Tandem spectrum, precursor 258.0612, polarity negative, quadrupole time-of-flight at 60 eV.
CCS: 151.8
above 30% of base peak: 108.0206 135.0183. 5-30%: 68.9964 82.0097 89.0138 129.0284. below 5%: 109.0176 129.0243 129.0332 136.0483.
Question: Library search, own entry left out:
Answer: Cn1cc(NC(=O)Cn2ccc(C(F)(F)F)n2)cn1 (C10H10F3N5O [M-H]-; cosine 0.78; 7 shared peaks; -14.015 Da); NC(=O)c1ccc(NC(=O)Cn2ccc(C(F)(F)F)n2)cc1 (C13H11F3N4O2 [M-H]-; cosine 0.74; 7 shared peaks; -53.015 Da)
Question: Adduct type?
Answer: [M-H]-
Question: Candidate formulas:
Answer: C9H8F3N5O (+1.5 ppm), C6H9F4N5O2 (-2.9 ppm), C8H13ClF3N3O (-5.6 ppm), C8H12F3NO5 (+6.6 ppm); 22 CHNOPSFCl formulas within 10 ppm
Question: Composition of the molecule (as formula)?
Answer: C9H8F3N5O
Question: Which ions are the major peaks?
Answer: 135.0183 C4H2F3N2-, 108.0206 C4H2N3O-, 68.9964 CF3-
Question: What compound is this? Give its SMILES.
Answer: O=C(Cn1ccc(C(F)(F)F)n1)Nc1cn[nH]c1
